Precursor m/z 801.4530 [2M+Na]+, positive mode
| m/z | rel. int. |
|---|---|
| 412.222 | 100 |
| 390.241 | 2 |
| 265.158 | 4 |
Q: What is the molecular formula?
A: C21H31N3O4
Q: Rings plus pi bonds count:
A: 8
Q: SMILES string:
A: CN(C(=O)NCC(C)(C)c1ccc2c(c1)OCCO2)C1CCN2CCOC1C2
Q: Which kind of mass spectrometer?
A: Bruker timsTOF Pro 2
Q: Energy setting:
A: 60 eV
Q: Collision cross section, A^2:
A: 272.5
